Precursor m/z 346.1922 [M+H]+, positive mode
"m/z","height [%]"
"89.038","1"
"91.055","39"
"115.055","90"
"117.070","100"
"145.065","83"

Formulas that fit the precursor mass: C9H22F3N9O2 (+0.2 ppm), C22H23N3O (+2.3 ppm), C9H28ClN9OS (+6.7 ppm), C13H26F3N3O4 (-7.6 ppm); 37 CHNOPSFCl formulas within 10 ppm
Candidate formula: C22H23N3O
Proposed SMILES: O=C(c1ccc2c(c1)CCC2)N1CCC(c2nc3ccccc3[nH]2)CC1
Instrument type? Bruker timsTOF Pro 2
Collision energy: 60 eV
CCS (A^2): 187.2
